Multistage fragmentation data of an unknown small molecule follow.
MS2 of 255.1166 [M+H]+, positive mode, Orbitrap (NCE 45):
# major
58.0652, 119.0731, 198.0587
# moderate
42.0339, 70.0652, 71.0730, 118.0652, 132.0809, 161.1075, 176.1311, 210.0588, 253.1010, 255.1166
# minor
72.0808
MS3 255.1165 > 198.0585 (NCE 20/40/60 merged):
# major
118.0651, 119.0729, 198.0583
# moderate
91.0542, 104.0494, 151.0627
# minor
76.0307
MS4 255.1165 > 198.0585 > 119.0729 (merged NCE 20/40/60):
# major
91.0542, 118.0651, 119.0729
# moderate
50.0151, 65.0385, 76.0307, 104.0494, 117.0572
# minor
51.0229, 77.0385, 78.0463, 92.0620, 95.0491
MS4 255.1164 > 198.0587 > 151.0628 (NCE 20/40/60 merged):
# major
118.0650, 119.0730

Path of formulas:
C12H19N2O2S+ -(C3H7N)-> C9H12NO2S+ -(CH3O2S)-> C8H9N+
C12H19N2O2S+ -(C3H7N)-> C9H12NO2S+ -(CH3S)-> C8H9NO2+
{"formula": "C12H18N2O2S", "smiles": "CN1CCN(c2ccc(S(C)(=O)=O)cc2)CC1"}
